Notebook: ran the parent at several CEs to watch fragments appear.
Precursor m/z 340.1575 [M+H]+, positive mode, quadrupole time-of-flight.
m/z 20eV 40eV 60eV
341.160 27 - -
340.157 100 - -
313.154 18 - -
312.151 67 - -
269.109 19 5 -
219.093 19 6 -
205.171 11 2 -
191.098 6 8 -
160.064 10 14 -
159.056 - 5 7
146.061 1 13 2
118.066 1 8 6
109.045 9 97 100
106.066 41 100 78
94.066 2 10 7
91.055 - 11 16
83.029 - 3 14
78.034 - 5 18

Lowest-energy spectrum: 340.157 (C18H19FN5O+) on top. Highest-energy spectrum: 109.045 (C7H6F+) on top.
Question: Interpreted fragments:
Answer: 146.061 C9H8NO+; 109.045 C7H6F+; 94.066 C6H8N+; 78.034 C5H4N+
Question: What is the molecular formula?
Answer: C18H18FN5O
Question: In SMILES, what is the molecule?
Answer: CN(CCc1ccccn1)C(=O)c1cn(Cc2cccc(F)c2)nn1
Question: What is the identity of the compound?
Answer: 1-[(3-fluorophenyl)methyl]-N-methyl-N-[2-(pyridin-2-yl)ethyl]-1H-1,2,3-triazole-4-carboxamide
